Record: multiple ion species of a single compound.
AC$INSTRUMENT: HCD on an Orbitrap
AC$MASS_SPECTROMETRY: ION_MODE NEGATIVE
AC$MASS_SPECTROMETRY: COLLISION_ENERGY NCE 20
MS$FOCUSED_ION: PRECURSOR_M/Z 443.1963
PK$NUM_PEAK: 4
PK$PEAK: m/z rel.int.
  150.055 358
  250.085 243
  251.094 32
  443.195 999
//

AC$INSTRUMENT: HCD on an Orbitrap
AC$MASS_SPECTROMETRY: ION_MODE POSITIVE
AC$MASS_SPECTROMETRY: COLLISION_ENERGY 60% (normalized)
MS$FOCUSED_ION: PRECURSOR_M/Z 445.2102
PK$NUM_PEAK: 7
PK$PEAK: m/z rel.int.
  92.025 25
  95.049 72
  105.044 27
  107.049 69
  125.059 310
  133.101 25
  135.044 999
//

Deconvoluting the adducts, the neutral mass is 444.2036 from 443.1963 as [M-H]-, 444.2029 from 445.2102 as [M+H]+.
What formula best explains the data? C27H28N2O4
Peak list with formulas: from the [M+H]+ precursor, 135.044 C8H7O2+, 125.059 C7H9O2+, 107.049 C7H7O+, 95.049 C6H7O+
Identify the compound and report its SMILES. CCOc1ccc(C(CNC(=O)c2cccc(OC)c2)c2c[nH]c3ccccc23)cc1OC
